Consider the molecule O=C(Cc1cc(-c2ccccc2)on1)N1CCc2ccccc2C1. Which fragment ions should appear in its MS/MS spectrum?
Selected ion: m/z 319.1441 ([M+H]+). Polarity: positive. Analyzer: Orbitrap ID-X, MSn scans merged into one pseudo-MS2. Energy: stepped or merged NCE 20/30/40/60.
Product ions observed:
<peakList>
<p mz="68.9970" intensity="9"/>
<p mz="91.0541" intensity="11"/>
<p mz="103.0539" intensity="14"/>
<p mz="105.0331" intensity="14"/>
<p mz="105.0697" intensity="17"/>
<p mz="115.0541" intensity="9"/>
<p mz="117.0697" intensity="13"/>
<p mz="118.0650" intensity="5"/>
<p mz="119.0728" intensity="8"/>
<p mz="130.0649" intensity="10"/>
<p mz="134.0963" intensity="100"/>
<p mz="142.0649" intensity="8"/>
<p mz="158.0599" intensity="7"/>
<p mz="160.0755" intensity="19"/>
<p mz="186.0549" intensity="15"/>
<p mz="319.1434" intensity="68"/>
</peakList>
